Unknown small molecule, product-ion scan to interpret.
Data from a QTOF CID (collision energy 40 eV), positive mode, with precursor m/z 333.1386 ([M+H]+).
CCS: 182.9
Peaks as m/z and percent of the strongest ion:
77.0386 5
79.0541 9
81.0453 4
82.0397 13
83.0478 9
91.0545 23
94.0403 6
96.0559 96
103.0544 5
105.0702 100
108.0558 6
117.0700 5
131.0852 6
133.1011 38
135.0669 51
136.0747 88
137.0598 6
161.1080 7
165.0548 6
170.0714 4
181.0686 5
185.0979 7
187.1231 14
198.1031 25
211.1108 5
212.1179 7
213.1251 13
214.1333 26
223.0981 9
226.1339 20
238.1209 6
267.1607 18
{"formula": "C16H20N4O2S", "smiles": "CCc1ccc(S(=O)(=O)Nc2ccn(CCC#N)n2)cc1CC", "name": "N-[1-(2-cyanoethyl)-1H-pyrazol-3-yl]-3,4-diethylbenzene-1-sulfonamide"}
